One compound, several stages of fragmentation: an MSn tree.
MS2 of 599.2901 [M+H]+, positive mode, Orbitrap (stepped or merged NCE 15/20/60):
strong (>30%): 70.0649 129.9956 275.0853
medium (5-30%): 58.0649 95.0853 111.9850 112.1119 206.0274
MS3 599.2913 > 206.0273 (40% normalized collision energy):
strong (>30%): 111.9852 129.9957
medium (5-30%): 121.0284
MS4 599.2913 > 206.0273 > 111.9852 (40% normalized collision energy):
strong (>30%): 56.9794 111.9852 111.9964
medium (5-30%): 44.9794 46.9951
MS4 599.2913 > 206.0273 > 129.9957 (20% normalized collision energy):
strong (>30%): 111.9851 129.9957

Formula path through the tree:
C31H43N4O6S+ -(C21H35N3O4)-> C10H8NO2S+ -(C6H6O)-> C4H2NOS+
{"formula": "C31H42N4O6S", "smiles": "C1CCCC(C(NC(=O)C(C)N(C)C(=O)OC(C)(C)C)C(=O)N2CCCC2c2nc(C(=O)c3cccc(O)c3)cs2)C1", "name": "cIAP1 ligand 1"}
